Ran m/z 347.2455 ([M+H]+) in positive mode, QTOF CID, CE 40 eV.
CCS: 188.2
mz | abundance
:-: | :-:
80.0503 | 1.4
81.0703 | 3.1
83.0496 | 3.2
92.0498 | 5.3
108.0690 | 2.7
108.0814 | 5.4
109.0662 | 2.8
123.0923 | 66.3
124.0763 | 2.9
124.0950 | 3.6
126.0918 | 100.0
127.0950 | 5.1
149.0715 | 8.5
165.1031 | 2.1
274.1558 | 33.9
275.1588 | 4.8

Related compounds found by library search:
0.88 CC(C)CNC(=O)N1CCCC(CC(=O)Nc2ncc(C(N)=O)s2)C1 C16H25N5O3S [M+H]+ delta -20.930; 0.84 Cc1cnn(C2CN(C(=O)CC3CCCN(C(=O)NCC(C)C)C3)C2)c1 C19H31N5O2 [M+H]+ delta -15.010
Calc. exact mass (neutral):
346.2369
Neutral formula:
C19H30N4O2
Major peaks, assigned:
274.1558 C15H20N3O2+, 149.0715 C8H9N2O+, 126.0918 C7H12NO+, 123.0923 C7H11N2+, 108.0814 C7H10N+
Double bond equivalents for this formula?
7
Name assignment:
3-{[methyl(5-methylpyridin-2-yl)carbamoyl]methyl}-N-(2-methylpropyl)piperidine-1-carboxamide
Structure, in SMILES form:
Cc1ccc(N(C)C(=O)CC2CCCN(C(=O)NCC(C)C)C2)nc1
